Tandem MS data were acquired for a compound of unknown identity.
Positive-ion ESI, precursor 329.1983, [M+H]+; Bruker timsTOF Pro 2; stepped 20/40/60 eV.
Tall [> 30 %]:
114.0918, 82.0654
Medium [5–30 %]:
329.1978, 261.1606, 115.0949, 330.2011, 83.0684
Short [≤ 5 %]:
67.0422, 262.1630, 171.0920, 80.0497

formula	C18H24N4O2
smiles	COC1CC(C(=O)NCc2ccc(Cn3cccn3)cc2)N(C)C1
